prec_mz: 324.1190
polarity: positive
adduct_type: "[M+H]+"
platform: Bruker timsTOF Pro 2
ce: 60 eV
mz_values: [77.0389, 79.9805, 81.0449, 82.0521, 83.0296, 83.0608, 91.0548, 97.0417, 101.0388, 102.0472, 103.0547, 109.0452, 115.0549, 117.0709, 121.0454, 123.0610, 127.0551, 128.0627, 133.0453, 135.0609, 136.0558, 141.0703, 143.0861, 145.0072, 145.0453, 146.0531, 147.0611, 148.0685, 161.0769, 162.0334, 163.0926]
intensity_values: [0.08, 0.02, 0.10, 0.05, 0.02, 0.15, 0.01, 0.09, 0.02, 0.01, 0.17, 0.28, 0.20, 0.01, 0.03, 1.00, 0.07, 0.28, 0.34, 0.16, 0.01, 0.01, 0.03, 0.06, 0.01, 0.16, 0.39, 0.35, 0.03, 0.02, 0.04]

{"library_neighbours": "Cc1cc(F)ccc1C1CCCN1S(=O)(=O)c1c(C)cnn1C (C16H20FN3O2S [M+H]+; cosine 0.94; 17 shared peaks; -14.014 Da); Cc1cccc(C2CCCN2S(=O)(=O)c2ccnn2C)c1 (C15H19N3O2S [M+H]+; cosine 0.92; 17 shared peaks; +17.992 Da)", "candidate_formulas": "C14H23ClFNO2S (-1.5 ppm), C16H22NO2PS (+2.6 ppm), C15H18FN3O2S (+4.2 ppm); 57 CHNOPSFCl formulas within 10 ppm", "formula": "C15H18FN3O2S", "smiles": "n1ccc(S(=O)(=O)N2CCCC2c2ccc(F)cc2C)n1C"}
